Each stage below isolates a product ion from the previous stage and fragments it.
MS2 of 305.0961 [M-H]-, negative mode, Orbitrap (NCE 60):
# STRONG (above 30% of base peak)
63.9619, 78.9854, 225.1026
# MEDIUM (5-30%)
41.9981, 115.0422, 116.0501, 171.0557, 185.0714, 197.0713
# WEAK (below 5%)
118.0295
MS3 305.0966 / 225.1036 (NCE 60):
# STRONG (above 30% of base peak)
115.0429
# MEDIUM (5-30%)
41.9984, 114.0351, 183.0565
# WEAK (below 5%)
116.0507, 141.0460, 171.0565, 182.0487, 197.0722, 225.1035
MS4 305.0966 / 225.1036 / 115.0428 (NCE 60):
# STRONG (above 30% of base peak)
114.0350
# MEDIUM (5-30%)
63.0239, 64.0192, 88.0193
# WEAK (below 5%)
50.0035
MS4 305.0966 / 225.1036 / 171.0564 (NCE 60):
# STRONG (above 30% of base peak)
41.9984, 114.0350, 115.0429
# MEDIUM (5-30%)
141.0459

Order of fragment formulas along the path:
C15H17N2O3S-, minus CH4O2S gives C14H13N2O-, minus C6H8NO gives C8H5N-
C15H17N2O3S-, minus CH4O2S gives C14H13N2O-, minus C4H6 gives C10H7N2O-
Q: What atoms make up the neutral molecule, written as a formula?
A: C15H18N2O3S
Q: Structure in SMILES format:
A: CS(=O)(=O)C1CCCN(C(=O)c2ccc3cc[nH]c3c2)C1
